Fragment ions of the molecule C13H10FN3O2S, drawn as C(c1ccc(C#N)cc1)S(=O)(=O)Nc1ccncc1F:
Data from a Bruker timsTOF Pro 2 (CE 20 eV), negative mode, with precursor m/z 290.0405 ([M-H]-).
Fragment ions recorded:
abundant (30-100%): [290.041 [C13H9FN3O2S-],110.028,173.990 [C5H3FN2O2S-]]
less abundant (5-30%): [226.079,177.997 [C8H4NO2S-],146.024]
low abundance (0-5%): [102.035 [C7H4N-]]
